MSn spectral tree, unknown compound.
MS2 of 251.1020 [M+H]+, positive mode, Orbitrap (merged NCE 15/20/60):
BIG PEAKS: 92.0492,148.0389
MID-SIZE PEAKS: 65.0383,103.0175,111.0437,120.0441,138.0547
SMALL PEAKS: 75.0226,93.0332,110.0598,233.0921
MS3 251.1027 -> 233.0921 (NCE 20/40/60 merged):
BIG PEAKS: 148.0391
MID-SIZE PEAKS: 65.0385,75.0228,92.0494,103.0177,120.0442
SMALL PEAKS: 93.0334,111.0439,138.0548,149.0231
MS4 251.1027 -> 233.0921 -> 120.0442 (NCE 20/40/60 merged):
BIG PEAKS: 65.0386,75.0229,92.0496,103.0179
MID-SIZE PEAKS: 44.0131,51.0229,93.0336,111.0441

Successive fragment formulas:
C12H15N2O4+ -(H2O)-> C12H13N2O3+ -(C5H7NO2)-> C7H6NO+
1. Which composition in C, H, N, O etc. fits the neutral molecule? C12H14N2O4
2. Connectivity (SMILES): NC(=O)c1cccc(C(=O)NCCCC(=O)O)c1
